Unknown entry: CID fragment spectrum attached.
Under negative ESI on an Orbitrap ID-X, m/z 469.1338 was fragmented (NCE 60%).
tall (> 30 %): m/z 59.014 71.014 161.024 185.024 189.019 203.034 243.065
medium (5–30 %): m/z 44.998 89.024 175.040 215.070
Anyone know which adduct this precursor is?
[M+HCOO]-
What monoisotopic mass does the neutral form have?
424.1369
Molecular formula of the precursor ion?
C21H25O12-
Annotate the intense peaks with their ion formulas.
243.065 C14H11O4-; 215.070 C13H11O3-; 203.034 C11H7O4-; 189.019 C10H5O4-; 185.024 C11H5O3-; 161.024 C9H5O3-; 71.014 C3H3O2-; 59.014 C2H3O2-
Peak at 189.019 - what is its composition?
C10H5O4-
How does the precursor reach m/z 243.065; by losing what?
C7H14O8
Peaks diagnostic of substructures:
59.014 = acetate or sugar cross-ring ion
Neutral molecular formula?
C20H24O10
Total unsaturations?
9
Q: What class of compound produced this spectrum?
Furanocoumarins
Which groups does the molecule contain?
alcohol; glycoside; benzene ring
Enter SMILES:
CC(C)(O)C1Oc2cc3oc(=O)ccc3cc2C1OC1OC(CO)C(O)C(O)C1O
